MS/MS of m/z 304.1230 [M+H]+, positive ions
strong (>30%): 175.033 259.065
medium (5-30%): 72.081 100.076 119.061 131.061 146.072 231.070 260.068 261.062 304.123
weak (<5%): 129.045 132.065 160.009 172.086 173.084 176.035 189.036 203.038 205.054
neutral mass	303.1154
formula	C14H17N5OS
precursor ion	C14H18N5OS+
fragments	259.065 C12H11N4OS+, 231.070 C11H11N4S+, 203.038 C9H7N4S+, 100.076 C5H10NO+, 72.081 C4H10N+
smiles	CC(Sc1nnc2n(C)c3ccccc3n12)C(=O)N(C)C
instrument	Bruker timsTOF Pro 2
collision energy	stepped 20/40/60 eV
ccs	166.6
